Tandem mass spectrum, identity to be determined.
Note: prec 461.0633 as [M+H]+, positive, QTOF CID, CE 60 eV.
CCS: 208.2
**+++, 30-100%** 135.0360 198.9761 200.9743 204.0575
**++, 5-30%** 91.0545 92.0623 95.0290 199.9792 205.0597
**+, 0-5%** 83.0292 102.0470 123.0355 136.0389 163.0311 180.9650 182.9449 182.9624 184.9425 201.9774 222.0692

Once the [M+H]+ adduct is accounted for, M = 461.0633 - 1.0073 = 460.0560 Da.
Allowing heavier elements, C20H18BrFN4O3 fits at +3.0 ppm (RDBE 13).
Top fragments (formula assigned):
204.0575 C10H7FN3O+, loss of C10H12BrNO2
95.0290 C6H4F+, loss of C14H15BrN4O3
91.0545 C7H7+, loss of C13H12BrFN4O3; benzyl/tropylium
Note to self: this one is COC(=O)CC(NC(=O)c1nc(C)n(-c2ccc(F)cc2)n1)c1ccc(Br)cc1, C20H18BrFN4O3.
